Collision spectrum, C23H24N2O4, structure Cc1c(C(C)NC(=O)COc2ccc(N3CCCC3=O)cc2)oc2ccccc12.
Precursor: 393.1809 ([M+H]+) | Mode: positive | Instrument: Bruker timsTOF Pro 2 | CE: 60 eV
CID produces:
MAJOR (above 30% of base peak) | 159.081	91.055	131.050	131.086
MODERATE (5-30%) | 144.058	129.070	115.054	141.069	116.062	162.092	117.071	122.060
